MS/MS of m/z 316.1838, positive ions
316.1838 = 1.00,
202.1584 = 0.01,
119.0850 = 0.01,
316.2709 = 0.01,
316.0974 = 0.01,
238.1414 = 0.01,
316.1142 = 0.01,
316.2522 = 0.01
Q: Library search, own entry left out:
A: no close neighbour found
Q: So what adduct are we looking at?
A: [M+H]+
Q: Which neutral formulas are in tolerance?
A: C16H27FNO2P (+0.6 ppm), C18H25N3S (-1.3 ppm), C13H28F2NO3P (-3.1 ppm), C20H26ClN (+3.6 ppm), C10H24ClF2N7 (+4.9 ppm); 13 CHNOPSFCl formulas within 5 ppm
Q: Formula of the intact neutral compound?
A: C18H25N3S
Q: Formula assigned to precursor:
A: C18H26N3S+
Q: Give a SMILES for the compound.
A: n1cnc2sc3c(c2c1N1CCC(C)CC1)CCC(CC)C3
Q: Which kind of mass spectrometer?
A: Orbitrap ID-X
Q: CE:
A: NCE 20
